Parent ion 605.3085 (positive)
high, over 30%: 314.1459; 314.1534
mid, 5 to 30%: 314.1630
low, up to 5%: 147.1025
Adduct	[2M+Na]+
Neutral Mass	291.1583
Formula	C15H21N3O3
Precursor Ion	C30H42N6NaO6+
Smiles	c1(NC(=O)CN2CCCCCC2=O)cccnc1OCC
Instrument	Bruker timsTOF Pro 2
Collision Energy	20 eV
Ccs	242.2
